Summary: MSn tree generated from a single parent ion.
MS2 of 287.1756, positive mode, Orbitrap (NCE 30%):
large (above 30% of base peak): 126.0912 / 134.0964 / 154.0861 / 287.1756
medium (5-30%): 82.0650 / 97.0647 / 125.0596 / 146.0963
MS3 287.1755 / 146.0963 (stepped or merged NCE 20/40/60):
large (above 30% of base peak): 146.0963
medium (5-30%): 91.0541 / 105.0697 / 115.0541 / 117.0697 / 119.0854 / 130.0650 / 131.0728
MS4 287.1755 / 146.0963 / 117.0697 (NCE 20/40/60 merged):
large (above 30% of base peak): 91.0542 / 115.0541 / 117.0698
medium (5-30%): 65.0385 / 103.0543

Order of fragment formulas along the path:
C17H23N2O2+, minus C7H11NO2 gives C10H12N+, minus CH3N gives C9H9+
- which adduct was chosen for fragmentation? [M+H]+
- What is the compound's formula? C17H22N2O2
- Please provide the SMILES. O=C(N1CCc2ccccc2C1)C12CNCC1CCOC2
